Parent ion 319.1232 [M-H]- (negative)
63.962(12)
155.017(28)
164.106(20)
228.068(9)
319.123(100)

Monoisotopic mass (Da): 320.1307. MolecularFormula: C15H20N4O2S. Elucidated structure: Cc1nc(N(C)C)nc(C)c1NS(=O)(=O)Cc1ccccc1. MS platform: Orbitrap ID-X. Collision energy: NCE 20.
